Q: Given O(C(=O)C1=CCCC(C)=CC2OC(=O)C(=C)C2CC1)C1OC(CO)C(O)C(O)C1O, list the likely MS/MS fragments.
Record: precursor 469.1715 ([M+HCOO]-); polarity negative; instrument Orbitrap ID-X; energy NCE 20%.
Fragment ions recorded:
217.123	21	C14H17O2-
261.112	100
